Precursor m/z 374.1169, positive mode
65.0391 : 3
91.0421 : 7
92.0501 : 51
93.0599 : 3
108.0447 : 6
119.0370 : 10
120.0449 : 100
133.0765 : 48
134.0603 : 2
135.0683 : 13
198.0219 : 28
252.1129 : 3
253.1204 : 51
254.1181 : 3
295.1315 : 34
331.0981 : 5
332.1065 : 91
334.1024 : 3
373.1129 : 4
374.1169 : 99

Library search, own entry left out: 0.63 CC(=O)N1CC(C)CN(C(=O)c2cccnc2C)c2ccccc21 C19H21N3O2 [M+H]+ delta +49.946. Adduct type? [M+H]+. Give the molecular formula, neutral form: C18H19N3O4S. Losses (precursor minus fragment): C2H2O (ketene) to 332.1065. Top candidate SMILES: N(c1cccc(C(=O)Nc2ccc3c(c2)CCN3C(C)=O)c1)S(C)(=O)=O. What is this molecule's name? N-(1-acetyl-2,3-dihydro-1H-indol-5-yl)-3-methanesulfonamidobenzamide. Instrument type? Bruker timsTOF Pro 2. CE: stepped 20/40/60 eV. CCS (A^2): 196.6.
